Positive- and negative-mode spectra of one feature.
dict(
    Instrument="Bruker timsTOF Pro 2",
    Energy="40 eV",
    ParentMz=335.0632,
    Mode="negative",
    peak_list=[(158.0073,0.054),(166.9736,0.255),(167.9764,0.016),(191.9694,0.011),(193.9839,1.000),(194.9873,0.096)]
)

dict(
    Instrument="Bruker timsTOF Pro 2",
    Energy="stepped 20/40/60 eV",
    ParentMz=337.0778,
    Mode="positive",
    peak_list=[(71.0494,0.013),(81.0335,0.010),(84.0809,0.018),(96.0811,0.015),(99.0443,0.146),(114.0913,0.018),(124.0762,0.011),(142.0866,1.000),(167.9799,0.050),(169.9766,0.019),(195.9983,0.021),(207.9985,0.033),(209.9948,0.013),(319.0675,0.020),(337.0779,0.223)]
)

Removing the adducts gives 336.0705 from 335.0632 as [M-H]-, 336.0705 from 337.0778 as [M+H]+.
Q: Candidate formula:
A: C16H17ClN2O2S
Q: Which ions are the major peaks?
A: from the [M-H]- precursor, 193.9839 C9H5ClNS-, 158.0073 C9H4NS-
Q: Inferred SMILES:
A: O=C(O)C1CCCN(Cc2nc(-c3cccc(Cl)c3)cs2)C1
